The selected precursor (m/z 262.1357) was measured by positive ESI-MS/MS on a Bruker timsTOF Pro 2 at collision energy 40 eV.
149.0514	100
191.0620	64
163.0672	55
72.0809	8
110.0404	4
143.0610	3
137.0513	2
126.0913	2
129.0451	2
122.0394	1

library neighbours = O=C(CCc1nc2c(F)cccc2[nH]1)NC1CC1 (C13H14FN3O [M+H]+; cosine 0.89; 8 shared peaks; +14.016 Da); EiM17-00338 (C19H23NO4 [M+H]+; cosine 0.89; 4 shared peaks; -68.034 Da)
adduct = [M+H]+
candidate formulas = C11H17F2N3O2 (-1.8 ppm), C14H16FN3O (+2.6 ppm), C12H21FNO2P (-3.7 ppm), C8H18F3N3O3 (-6.1 ppm), C7H13F2N9 (+8.5 ppm); 12 CHNOPSFCl formulas within 10 ppm
formula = C14H16FN3O
precursor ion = C14H17FN3O+
fragments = 191.0620 C10H8FN2O+, 163.0672 C9H8FN2+, 149.0514 C8H6FN2+, 72.0809 C4H10N+
smiles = O=C(CCc1nc2c(F)cccc2[nH]1)N1CCCC1
